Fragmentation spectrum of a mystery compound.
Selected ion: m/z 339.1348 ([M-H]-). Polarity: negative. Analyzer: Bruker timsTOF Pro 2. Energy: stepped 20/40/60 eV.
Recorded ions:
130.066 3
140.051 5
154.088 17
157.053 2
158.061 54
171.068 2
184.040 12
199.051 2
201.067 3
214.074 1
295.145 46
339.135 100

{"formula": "C19H20N2O4", "smiles": "Cc1c(C(=O)N2CC3CCCC3(C(=O)O)C2)c(O)nc2ccccc12"}
